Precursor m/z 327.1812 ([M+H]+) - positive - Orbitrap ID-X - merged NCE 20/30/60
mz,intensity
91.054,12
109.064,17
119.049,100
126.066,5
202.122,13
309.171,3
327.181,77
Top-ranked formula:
C18H22N4O2
Suggested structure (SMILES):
COc1cc(NC2CCN(C(=O)c3cccc(C)c3)CC2)ncn1
